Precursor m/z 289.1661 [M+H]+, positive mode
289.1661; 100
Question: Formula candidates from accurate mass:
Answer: C15H20N4O2 (+0.7 ppm), C8H20N10S (-1.7 ppm), C15H28OS2 (+2.3 ppm), C10H21ClN8 (+3.7 ppm); 8 CHNOPSFCl formulas within 5 ppm
Question: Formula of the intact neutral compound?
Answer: C15H20N4O2
Question: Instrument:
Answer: Orbitrap ID-X
Question: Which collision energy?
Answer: NCE 20%
